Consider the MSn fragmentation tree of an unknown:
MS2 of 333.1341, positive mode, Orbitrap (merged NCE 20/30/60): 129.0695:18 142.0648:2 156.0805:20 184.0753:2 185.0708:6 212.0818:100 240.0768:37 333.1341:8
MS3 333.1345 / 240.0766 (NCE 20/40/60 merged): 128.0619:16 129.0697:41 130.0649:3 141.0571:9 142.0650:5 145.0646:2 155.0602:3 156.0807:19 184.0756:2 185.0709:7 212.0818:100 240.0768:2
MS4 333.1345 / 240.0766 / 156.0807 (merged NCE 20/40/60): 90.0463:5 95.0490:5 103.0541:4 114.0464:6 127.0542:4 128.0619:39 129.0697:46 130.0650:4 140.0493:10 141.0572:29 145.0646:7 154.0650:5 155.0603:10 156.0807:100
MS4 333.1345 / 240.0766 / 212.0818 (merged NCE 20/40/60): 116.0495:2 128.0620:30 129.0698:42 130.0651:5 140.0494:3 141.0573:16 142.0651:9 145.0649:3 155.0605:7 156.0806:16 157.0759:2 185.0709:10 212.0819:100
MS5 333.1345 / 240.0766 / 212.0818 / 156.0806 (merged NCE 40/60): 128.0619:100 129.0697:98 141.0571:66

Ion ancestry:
C19H17N4O2+, minus C6H7N gives C13H10N3O2+, minus CO gives C12H10N3O+, minus CN2O gives C11H10N+
{"adduct": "[M+H]+", "formula": "C19H16N4O2", "smiles": "Cc1ccc2ncc3c(=O)n(CC(=O)Nc4ccccc4)[nH]c3c2c1", "name": "2-{8-METHYL-3-OXO-2H,3H,5H-PYRAZOLO[4,3-C]QUINOLIN-2-YL}-N-PHENYLACETAMIDE"}
